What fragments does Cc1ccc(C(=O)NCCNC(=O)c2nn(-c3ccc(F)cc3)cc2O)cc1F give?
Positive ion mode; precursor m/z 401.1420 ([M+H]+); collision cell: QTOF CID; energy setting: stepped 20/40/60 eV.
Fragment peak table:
83.030 6
95.030 4
109.046 43
122.041 11
137.041 100
179.099 9
180.083 47
204.057 7
205.042 35
222.068 5 C10H9FN3O2+
247.099 44 C12H12FN4O+
248.088 26
249.086 4
383.132 8 C20H17F2N4O2+
401.143 37 C20H19F2N4O3+
CCS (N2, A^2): 201.3
